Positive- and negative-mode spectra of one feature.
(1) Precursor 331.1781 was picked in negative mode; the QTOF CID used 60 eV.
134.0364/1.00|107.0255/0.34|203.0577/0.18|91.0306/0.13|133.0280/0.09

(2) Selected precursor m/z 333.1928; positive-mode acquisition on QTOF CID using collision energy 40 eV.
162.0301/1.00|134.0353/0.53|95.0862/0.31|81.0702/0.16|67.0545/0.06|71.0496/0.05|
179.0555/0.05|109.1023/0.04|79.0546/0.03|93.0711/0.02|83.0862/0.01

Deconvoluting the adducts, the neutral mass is 332.1854 from 331.1781 as [M-H]-, 332.1855 from 333.1928 as [M+H]+.
From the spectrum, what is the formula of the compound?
C17H24N4O3
Which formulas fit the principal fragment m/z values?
from the [M+H]+ precursor, 162.0301 C7H4N3O2+, 134.0353 C6H4N3O+, 95.0862 C7H11+, 81.0702 C6H9+, 67.0545 C5H7+
Suggested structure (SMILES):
CCC(CC)C1CC(NC(=O)c2ccc3[nH]c(=O)[nH]c3n2)CCO1
